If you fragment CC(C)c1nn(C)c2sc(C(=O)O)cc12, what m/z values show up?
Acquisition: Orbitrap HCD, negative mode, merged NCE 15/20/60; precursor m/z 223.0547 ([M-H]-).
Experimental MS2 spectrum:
94.983:10
148.010:3 <C7H4N2S->
149.018:8 <C7H5N2S->
163.033:36 <C8H7N2S->
164.041:12 <C8H8N2S->
179.065:100 <C9H11N2S->
223.055:2 <C10H11N2O2S->
